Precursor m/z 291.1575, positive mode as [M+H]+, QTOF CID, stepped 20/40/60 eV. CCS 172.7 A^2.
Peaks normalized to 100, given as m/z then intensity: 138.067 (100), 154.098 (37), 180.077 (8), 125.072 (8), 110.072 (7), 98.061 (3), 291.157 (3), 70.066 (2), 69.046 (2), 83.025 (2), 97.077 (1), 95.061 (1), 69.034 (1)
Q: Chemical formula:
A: C13H18N6O2
Q: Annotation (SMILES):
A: Cc1noc(C2CCN(C(=O)Nc3cc(C)n(C)n3)C2)n1
